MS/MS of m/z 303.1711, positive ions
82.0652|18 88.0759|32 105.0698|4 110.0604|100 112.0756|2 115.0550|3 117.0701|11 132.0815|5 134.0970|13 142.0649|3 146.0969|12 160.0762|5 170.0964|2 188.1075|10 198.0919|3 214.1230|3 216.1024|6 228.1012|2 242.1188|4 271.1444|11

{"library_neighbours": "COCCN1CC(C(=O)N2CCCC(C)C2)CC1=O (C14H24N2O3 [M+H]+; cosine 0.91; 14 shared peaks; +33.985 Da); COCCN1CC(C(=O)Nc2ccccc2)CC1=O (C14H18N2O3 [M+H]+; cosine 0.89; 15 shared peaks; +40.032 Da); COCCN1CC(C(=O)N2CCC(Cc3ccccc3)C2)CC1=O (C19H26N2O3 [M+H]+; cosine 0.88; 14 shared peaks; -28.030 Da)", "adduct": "[M+H]+", "formula": "C17H22N2O3", "fragments": "271.1444 C16H19N2O2+; 188.1075 C12H14NO+; 146.0969 C10H12N+; 134.0970 C9H12N+; 117.0701 C9H9+; 110.0604 C6H8NO+; 88.0759 C4H10NO+; 82.0652 C5H8N+", "neutral_losses": "CH4O (methanol) to 271.1444", "groups": "amide, lactam, methoxy, benzene ring", "smiles": "O=C(C1CC(=O)N(CCOC)C1)N1CCc2ccccc2C1", "name": "1-(2-methoxyethyl)-4-(1,2,3,4-tetrahydroisoquinoline-2-carbonyl)pyrrolidin-2-one", "instrument": "Bruker timsTOF Pro 2", "collision_energy": "40 eV", "ccs": "172.7"}
